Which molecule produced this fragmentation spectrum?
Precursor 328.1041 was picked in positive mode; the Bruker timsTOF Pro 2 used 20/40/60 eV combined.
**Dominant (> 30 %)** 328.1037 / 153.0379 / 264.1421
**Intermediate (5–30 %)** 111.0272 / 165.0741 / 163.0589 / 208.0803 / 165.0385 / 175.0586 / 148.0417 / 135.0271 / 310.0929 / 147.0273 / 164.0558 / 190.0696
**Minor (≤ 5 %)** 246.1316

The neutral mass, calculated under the [M+H]+ assumption, is 328.1041 - 1.0073 = 327.0968 Da.
Only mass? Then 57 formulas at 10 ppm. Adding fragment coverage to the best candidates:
C15H21NO3S2 +1.6 ppm, 100%
C10H16F3N5O2S -2.6 ppm, 100%
C11H20F2N3O2PS -4.2 ppm, 100%
C12H19F2NO5S +5.0 ppm, 98%
C8H18FN7O2S2 +6.4 ppm, 96%
Tie-break: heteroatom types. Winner C15H21NO3S2 (+1.6 ppm, RDBE 6); runner-up C10H16F3N5O2S needs more element kinds.
How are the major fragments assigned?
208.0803 C11H14NOS+, loss of C4H8O2S
175.0586 C11H11S+, loss of C4H11NO3S
165.0741 C10H13S+, loss of C5H9NO3S
165.0385 C9H9OS+, loss of C6H13NO2S
163.0589 C10H11S+, loss of C5H11NO3S
153.0379 C8H9OS+, loss of C7H13NO2S
148.0417 C5H10NO2S+, loss of C10H12OS
135.0271 C8H7S+, loss of C7H15NO3S
111.0272 C6H7S+, loss of C9H15NO3S
Structure: CC1(S(=O)(=O)N2CCC3(CC2)OCCc2ccsc23)CC1 (C15H21NO3S2).
